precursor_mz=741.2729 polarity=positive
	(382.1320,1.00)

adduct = [2M+Na]+
formula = C17H21N5O2S
rdbe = 10
instrument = Bruker timsTOF Pro 2
collision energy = stepped 20/40/60 eV
ccs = 263.3
